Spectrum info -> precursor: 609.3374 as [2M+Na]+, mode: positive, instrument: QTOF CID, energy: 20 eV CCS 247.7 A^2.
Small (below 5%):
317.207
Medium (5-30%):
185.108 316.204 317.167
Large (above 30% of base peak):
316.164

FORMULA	C15H23N3O3
SMILES	CCCOc1cncc(NC(=O)C(N)C2CCOCC2)c1
